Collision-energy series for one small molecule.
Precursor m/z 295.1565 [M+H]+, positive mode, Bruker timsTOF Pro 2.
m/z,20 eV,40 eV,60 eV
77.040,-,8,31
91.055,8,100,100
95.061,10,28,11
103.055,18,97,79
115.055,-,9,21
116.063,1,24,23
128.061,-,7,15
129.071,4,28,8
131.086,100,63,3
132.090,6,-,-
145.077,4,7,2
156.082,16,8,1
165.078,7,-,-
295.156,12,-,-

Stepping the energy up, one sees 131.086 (C10H11+) lose its lead to 91.055 (C7H7+).
Q: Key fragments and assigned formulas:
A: 131.086 C10H11+, 129.071 C10H9+, 116.063 C9H8+, 115.055 C9H7+, 103.055 C8H7+, 95.061 C5H7N2+, 91.055 C7H7+, 77.040 C6H5+
Q: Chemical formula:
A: C17H18N4O
Q: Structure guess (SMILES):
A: Cc1ccn(Cc2nc(C3(c4ccccc4)CCC3)no2)n1
